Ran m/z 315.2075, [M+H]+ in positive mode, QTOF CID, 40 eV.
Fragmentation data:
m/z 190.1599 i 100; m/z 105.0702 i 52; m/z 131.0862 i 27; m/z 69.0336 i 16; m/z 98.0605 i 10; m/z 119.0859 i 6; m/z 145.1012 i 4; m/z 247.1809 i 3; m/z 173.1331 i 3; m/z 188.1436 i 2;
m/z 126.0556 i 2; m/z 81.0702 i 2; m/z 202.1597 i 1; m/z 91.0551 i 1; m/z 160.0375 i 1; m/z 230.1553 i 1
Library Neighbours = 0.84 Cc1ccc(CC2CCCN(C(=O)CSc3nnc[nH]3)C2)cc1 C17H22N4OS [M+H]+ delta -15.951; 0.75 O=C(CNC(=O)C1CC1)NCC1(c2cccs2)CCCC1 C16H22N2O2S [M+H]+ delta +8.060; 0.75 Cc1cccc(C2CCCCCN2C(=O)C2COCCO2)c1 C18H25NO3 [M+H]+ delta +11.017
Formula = C19H26N2O2
Smiles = C1CC1C(=O)NCC(=O)N1CCCC(Cc2ccc(C)cc2)C1
